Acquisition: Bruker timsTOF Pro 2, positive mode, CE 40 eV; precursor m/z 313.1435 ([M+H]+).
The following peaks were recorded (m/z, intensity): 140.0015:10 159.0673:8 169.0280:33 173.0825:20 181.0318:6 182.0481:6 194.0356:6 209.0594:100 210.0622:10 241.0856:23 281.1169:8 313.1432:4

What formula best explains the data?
C14H21ClN4O2
Which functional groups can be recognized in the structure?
methoxy; aniline nitrogen; pyrimidine; aryl chloride
2D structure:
COC1(C)CN(c2ncc(Cl)c(N3CC(C)(OC)C3)n2)C1
